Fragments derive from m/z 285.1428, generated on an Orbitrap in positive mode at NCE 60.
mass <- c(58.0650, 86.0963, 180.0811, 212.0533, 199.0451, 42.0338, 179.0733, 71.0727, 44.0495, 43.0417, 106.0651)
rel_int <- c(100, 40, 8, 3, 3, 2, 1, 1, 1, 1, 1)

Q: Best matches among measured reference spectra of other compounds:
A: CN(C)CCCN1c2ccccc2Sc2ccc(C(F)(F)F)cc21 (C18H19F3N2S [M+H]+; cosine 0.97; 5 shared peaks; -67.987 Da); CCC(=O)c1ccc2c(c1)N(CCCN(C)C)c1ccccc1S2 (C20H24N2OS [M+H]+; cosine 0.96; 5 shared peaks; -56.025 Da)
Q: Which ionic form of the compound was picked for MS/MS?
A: [M+H]+
Q: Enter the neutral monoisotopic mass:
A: 284.1347
Q: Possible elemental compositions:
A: C13H23ClF2O2 (+0.2 ppm), C14H21FN2OS (-1.2 ppm), C17H20N2S (+2.8 ppm), C16H22ClFO (+4.2 ppm); 11 CHNOPSFCl formulas within 5 ppm
Q: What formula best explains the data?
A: C17H20N2S
Q: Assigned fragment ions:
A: 180.0811 C13H10N+; 86.0963 C5H12N+; 58.0650 C3H8N+
Q: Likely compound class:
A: Organoheterocyclic compounds > Benzothiazines > Phenothiazines
Q: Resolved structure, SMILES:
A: CN(C)CCCN1c2ccccc2Sc2ccccc21
Q: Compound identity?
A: promazine
